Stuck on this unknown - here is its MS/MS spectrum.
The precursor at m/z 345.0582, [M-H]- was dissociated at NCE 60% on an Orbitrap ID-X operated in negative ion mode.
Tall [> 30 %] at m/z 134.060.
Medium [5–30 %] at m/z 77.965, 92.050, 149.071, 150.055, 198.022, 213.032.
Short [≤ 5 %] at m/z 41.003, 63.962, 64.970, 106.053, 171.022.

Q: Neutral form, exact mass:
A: 346.0657
Q: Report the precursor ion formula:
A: C13H17N2O5S2-
Q: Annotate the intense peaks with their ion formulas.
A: 41.003 C2HO-
Q: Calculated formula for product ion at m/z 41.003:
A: C2HO-
Q: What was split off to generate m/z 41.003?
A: C11H16N2O4S2
Q: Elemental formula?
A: C13H18N2O5S2
Q: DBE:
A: 6
Q: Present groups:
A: carboxylic acid; amide; sulfonamide; thioether; benzene ring
Q: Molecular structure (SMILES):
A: CSCCC(NS(=O)(=O)c1ccc(NC(C)=O)cc1)C(=O)O
